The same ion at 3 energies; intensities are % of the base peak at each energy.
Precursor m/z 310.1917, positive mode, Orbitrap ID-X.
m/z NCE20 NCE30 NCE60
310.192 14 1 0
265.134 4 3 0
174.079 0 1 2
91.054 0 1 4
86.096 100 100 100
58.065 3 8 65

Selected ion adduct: [M+H]+
For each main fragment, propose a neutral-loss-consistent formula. 86.096 C5H12N+, 58.065 C3H8N+
State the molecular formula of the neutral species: C19H23N3O
What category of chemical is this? Benzopyrazoles / Indazoles
Which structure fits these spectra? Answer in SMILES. CN(C)CCCOc1nn(Cc2ccccc2)c2ccccc12
Identify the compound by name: Benzydamine
